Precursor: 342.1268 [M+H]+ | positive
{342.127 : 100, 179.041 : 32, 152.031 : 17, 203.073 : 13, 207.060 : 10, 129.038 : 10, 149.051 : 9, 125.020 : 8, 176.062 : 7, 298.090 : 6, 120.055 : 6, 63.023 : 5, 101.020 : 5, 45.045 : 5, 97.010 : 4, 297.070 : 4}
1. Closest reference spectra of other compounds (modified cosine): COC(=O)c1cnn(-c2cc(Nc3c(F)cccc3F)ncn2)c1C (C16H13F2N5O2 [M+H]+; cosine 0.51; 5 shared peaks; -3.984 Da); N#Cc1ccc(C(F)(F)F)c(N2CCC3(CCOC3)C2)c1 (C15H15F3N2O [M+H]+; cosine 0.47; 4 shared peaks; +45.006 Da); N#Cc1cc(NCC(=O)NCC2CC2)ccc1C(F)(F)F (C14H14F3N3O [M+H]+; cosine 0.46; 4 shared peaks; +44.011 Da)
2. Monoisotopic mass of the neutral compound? 341.1200
3. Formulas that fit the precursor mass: C17H21ClFNO3 (+0.4 ppm), C16H13F2N7 (-1.5 ppm), C11H19N9S2 (-2.8 ppm), C12H21ClF5NO2 (+4.2 ppm), C19H20NO3P (+4.2 ppm); 33 CHNOPSFCl formulas within 5 ppm
4. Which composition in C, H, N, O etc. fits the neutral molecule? C16H13F2N7
5. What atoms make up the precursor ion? C16H14F2N7+
6. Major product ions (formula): 298.090 C15H10F2N5+, 129.038 C6H5F2N+, 120.055 C6H6N3+
7. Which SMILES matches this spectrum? CCc1nn(-c2cc(Nc3c(F)cccc3F)ncn2)c(N)c1C#N
8. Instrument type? Orbitrap ID-X, MSn scans merged into one pseudo-MS2
9. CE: merged NCE 20/40/45/60
